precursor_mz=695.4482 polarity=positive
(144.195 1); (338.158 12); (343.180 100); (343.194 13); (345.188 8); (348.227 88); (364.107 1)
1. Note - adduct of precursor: [2M+H]+
2. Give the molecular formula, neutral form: C19H29N3O3
3. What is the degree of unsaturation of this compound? 7
4. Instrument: Bruker timsTOF Pro 2
5. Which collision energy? 20 eV
6. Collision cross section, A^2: 257.5
